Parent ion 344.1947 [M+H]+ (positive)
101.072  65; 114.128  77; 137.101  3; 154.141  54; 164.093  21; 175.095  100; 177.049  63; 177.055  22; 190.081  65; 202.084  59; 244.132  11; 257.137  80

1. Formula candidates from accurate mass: C17H24F3N3O (+0.8 ppm), C19H28ClF2N (-1.2 ppm), C14H26ClN7O (-3.8 ppm), C17H27F2N3S (-5.7 ppm); 37 CHNOPSFCl formulas within 10 ppm
2. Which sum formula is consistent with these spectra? C17H24F3N3O
3. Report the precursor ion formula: C17H25F3N3O+
4. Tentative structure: CNCC(=O)NCC1CCCN(C)C1c1ccc(C(F)(F)F)cc1
5. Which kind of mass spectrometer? Bruker timsTOF Pro 2
6. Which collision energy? 40 eV
7. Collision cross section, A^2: 199.6
